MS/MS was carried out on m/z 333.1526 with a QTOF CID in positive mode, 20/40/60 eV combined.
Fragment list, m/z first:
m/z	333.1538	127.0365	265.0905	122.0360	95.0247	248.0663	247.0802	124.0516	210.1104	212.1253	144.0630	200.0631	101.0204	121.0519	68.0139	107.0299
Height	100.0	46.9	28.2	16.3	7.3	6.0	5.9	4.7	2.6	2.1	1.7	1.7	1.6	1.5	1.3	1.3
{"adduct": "[M+H]+", "neutral_mass": "332.1449", "precursor_ion": "C17H19F2N4O+", "fragments": "265.0905 C12H11F2N4O+, 248.0663 C12H8F2N3O+, 247.0802 C12H9F2N4+, 127.0365 C7H5F2+, 122.0360 C5H4N3O+", "formula": "C17H18F2N4O", "rdbe": "10", "groups": "amide; aniline nitrogen; benzene ring; pyrimidine; aryl fluoride", "name": "4-amino-N-cyclopentyl-N-[(2,5-difluorophenyl)methyl]pyrimidine-5-carboxamide", "smiles": "Nc1ncncc1C(=O)N(Cc1cc(F)ccc1F)C1CCCC1"}
